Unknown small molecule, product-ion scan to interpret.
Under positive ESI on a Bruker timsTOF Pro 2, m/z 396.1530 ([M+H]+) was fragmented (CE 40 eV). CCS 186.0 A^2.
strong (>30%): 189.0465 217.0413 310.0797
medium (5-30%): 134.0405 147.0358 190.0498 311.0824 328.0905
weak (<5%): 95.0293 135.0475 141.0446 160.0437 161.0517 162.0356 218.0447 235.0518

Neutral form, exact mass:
395.1445
Which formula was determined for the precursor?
C22H20F2N3O2+
Peak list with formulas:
310.0797 C17H10F2N3O+, 217.0413 C11H6FN2O2+, 134.0405 C8H5FN+
Formula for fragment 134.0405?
C8H5FN+
What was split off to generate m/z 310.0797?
C5H10O
What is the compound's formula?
C22H19F2N3O2
What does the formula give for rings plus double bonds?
14
Structural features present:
amide, benzene ring, aryl fluoride
Candidate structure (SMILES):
O=c1ccn(-c2ccc(F)cc2)nc1C(=O)N(c1ccc(F)cc1)C1CCCC1
